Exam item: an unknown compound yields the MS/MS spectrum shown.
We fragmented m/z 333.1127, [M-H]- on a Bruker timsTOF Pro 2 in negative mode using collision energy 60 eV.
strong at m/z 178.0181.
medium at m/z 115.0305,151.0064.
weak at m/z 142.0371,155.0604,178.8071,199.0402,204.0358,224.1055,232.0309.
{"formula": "C16H19ClN4O2", "groups": "amide; pyridine; aryl chloride", "smiles": "CCN(CC)C(=O)CCC(=O)Nc1ccc2cc(Cl)cnc2n1"}
